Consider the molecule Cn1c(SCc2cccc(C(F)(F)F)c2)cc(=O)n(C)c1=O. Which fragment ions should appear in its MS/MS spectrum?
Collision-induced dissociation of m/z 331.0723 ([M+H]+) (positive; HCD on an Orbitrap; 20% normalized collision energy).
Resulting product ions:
strong (>30%): 311.0661 331.0721
medium (5-30%): 141.0509 159.0416
weak (<5%): 222.0727 234.0386 299.0664 307.0751
